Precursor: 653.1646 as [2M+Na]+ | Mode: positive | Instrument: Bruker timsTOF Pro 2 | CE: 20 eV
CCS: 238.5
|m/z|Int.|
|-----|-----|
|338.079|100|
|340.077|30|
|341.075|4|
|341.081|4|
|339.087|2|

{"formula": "C15H14ClN5O"}
